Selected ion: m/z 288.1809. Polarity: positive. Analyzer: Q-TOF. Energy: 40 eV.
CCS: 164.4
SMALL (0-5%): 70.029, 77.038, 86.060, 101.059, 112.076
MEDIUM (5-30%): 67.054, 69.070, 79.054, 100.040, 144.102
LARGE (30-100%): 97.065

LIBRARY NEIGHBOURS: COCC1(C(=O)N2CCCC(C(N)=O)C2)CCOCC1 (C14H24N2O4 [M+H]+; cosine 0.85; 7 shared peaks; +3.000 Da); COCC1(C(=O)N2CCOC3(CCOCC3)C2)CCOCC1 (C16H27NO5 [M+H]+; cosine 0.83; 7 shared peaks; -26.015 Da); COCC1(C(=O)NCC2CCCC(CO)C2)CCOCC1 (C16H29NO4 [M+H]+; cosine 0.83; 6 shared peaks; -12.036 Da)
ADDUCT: [M+H]+
FORMULA: C14H25NO5
FRAGMENTS: 144.102 C7H14NO2+, 97.065 C6H9O+, 67.054 C5H7+
GROUPS: amide; methoxy; pyrrolidine
SMILES: COCC1(C(=O)N2CC(OC)C(OC)C2)CCOCC1
